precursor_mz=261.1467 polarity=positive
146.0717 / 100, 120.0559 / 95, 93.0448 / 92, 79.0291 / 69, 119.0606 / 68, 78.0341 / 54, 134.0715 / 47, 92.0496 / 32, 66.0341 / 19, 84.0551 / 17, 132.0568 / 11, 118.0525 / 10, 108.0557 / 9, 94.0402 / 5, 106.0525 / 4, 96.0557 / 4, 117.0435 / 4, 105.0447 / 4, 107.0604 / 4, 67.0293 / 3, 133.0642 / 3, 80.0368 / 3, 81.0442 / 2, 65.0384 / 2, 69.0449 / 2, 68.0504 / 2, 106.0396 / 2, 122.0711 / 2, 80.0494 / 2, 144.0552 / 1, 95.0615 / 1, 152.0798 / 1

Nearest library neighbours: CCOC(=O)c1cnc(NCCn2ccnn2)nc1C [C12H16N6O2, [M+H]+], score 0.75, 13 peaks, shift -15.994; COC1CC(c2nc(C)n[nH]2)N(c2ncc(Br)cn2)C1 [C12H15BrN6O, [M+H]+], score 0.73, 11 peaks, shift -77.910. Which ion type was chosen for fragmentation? [M+H]+. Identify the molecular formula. C12H16N6O. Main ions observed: 146.0717 C8H8N3+, 134.0715 C7H8N3+, 120.0559 C6H6N3+, 119.0606 C7H7N2+, 93.0448 C5H5N2+, 79.0291 C4H3N2+, 78.0341 C5H4N+, 66.0341 C4H4N+. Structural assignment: COC1CC(c2nc(C)n[nH]2)N(c2cnccn2)C1. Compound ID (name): 2-[(2S,4R)-4-methoxy-2-(3-methyl-1H-1,2,4-triazol-5-yl)pyrrolidin-1-yl]pyrazine. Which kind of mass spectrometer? Bruker timsTOF Pro 2. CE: 60 eV. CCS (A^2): 155.9.
